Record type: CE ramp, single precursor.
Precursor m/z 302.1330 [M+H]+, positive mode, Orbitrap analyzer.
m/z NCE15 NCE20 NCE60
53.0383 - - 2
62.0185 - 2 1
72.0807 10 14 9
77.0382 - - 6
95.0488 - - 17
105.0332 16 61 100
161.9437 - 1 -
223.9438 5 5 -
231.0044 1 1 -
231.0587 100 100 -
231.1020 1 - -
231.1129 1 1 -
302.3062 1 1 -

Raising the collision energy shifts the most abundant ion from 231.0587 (C12H11N2OS+) to 105.0332 (C7H5O+).
Q: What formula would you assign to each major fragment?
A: 231.0587 C12H11N2OS+, 105.0332 C7H5O+, 72.0807 C4H10N+
Q: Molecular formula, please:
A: C16H19N3OS
Q: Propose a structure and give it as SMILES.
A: Cc1nc(NC(=O)c2ccccc2)sc1CN1CCCC1
